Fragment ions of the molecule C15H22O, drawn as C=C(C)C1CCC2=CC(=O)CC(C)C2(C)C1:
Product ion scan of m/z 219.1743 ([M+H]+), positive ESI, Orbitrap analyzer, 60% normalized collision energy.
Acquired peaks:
111.0804[0.20] (C7H11O+)
107.0853[0.21] (C8H11+)
105.0697[0.22] (C8H9+)
95.0853[0.17] (C7H11+)
93.0697[0.46] (C7H9+)
91.0540[0.32] (C7H7+)
81.0697[1.00] (C6H9+)
79.0540[0.52] (C6H7+)
69.0696[0.17] (C5H9+)
67.0540[0.42] (C5H7+)
55.0541[0.30] (C4H7+)
